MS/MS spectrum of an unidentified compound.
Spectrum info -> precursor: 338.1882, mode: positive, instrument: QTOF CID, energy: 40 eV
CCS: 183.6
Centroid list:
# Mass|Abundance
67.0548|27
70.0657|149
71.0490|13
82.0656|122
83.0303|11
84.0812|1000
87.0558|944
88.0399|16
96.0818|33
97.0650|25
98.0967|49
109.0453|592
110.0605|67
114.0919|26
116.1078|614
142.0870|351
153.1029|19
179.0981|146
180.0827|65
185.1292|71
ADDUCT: [M+H]+
FORMULA: C17H24FN3O3
SMILES: COC1CCCN(C(=O)NCCNC(=O)Cc2ccc(F)cc2)C1
